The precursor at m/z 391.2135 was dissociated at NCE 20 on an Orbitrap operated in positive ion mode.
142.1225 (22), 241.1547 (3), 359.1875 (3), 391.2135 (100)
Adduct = [M+H]+
Neutral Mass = 390.2067
Formula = C20H27FN4O3
Smiles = COCCN1CCCC1CNC(=O)CCc1nc(-c2ccc(C)c(F)c2)no1
